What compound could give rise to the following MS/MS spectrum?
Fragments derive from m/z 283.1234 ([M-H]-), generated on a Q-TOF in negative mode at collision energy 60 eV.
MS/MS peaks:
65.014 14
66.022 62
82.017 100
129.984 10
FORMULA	C12H20N4O2S
GROUPS	tertiary amine, sulfonamide, piperidine, piperazine, imidazole
SMILES	CC1CN2CCCCC2CN1S(=O)(=O)c1ncc[nH]1
NAME	2-({3-methyl-octahydro-1H-pyrido[1,2-a]pyrazin-2-yl}sulfonyl)-1H-imidazole
